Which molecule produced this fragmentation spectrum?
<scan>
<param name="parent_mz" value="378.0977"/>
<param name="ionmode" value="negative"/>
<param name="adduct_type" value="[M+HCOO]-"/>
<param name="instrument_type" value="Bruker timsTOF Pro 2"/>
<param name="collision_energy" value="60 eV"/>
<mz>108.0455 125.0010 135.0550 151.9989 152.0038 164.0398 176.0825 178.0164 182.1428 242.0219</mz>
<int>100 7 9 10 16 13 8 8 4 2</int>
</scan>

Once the [M+HCOO]- adduct is accounted for, M = 378.0977 - 44.9982 = 333.0995 Da.
73 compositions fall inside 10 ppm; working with C15H16ClN5O2 (+0.7 ppm; RDBE 10).
Candidate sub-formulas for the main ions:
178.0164 C8H5ClN3-, loss of C8H12N2O4
176.0825 C9H10N3O-, loss of C7H7ClN2O3
152.0038 C6H3ClN3-, loss of C10H14N2O4
135.0550 C7H7N2O-, loss of C9H10ClN3O3
108.0455 C6H6NO-, loss of C10H11ClN4O3
Substructure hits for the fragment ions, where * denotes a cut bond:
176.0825 *N1CCCC(*)(Cc2nc(C)no2)C1
152.0038 *N(*)c1ccc(Cl)c(C#N)n1
Compound: 3-chloro-6-{3-hydroxy-3-[(3-methyl-1,2,4-oxadiazol-5-yl)methyl]piperidin-1-yl}pyridine-2-carbonitrile. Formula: C15H16ClN5O2. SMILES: Cc1noc(CC2(O)CCCN(c3ccc(Cl)c(C#N)n3)C2)n1.
